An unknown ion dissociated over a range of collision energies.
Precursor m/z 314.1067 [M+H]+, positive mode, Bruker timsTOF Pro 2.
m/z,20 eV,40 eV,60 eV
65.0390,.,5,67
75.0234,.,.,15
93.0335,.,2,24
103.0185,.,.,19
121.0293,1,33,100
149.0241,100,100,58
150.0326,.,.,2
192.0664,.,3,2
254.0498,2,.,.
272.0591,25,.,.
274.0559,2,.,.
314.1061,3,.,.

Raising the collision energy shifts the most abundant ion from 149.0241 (C8H5O3+) to 121.0293 (C7H5O2+).
fragments: 272.0591 C11H14NO5S+; 149.0241 C8H5O3+; 121.0293 C7H5O2+; 103.0185 C7H3O+; 93.0335 C6H5O+; 75.0234 C6H3+; 65.0390 C5H5+
formula: C14H19NO5S
smiles: CC(C)N(CCS(C)(=O)=O)C(=O)c1ccc(C(=O)O)cc1
name: 4-[(2-methanesulfonylethyl)(propan-2-yl)carbamoyl]benzoic acid
